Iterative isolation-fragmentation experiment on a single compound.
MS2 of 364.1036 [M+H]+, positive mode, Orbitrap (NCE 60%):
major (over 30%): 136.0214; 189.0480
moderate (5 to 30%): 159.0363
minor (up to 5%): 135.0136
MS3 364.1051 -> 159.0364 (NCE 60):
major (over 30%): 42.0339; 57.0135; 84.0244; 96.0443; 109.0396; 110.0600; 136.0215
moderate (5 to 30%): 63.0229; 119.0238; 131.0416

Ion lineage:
C16H16F2N5OS+ -(C10H11N3S)-> C6H5F2N2O+
1. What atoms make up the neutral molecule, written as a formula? C16H15F2N5OS
2. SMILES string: Cn1ncc(C(=O)NCCc2nc(-c3ccccn3)cs2)c1C(F)F
